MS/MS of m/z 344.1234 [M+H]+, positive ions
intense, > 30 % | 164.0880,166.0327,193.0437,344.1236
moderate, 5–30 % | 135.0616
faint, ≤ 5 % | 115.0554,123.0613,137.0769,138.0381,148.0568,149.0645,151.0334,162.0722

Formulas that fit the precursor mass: C10H20ClF2N7S (+1.1 ppm), C18H18FN3OS (+1.9 ppm), C10H23ClN5O4P (-4.4 ppm), C13H13N9O3 (+5.8 ppm); 70 CHNOPSFCl formulas within 10 ppm
Deduce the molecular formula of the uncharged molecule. C18H18FN3OS
Determine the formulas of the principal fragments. 193.0437 C9H9N2OS+, 164.0880 C10H11FN+, 135.0616 C9H8F+, 123.0613 C8H8F+
Which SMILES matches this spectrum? Cc1sc2nc(CN3CCc4ccc(F)cc4C3)[nH]c(=O)c2c1C
Instrument: Bruker timsTOF Pro 2
Energy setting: 20/40/60 eV combined
Collision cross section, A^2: 182.8
